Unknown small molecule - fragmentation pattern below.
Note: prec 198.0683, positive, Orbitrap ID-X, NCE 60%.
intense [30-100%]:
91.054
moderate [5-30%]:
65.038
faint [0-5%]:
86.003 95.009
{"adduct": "[M+H]+", "formula": "C10H12ClNO", "name": "Beclamide", "smiles": "O=C(CCCl)NCc1ccccc1"}
